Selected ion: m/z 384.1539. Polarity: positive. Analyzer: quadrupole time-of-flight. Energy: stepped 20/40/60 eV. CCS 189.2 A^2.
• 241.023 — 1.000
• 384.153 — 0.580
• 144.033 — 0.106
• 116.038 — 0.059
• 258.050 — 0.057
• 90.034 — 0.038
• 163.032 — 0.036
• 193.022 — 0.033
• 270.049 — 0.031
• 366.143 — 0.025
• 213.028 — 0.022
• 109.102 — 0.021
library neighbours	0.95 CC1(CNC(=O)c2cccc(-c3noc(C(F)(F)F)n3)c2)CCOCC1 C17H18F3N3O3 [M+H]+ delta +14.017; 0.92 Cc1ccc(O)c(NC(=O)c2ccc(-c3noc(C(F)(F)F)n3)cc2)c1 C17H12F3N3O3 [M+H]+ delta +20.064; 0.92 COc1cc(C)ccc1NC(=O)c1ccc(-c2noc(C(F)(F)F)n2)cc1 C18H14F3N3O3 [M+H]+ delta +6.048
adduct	[M+H]+
candidate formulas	C17H25ClF3NO3 (-2.3 ppm), C18H20F3N3O3 (+2.5 ppm), C11H23FN7O5P (-4.2 ppm), C18H26FN3OS2 (-9.2 ppm); 100 CHNOPSFCl formulas within 10 ppm
formula	C18H20F3N3O3
fragments	258.050 C10H7F3N3O2+; 241.023 C10H4F3N2O2+; 90.034 C6H4N+
rdbe	9
smiles	CCC1(CNC(=O)c2cccc(-c3noc(C(F)(F)F)n3)c2)CCOCC1
